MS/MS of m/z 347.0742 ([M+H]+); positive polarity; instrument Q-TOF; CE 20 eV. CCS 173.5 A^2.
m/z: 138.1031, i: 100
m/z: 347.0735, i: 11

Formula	C13H16ClFN4O2S
Smiles	Cc1nnc(C(NS(=O)(=O)c2c(F)cccc2Cl)C(C)C)[nH]1
